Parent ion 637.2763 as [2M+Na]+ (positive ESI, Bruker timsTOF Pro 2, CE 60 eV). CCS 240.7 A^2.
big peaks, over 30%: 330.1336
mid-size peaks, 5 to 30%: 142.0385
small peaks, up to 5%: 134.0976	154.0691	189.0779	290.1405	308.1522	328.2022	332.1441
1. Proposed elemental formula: C17H17N5O
2. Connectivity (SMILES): c1cnc2c(C(=O)N3CCN(C)c4ccccc4C3)nccn12
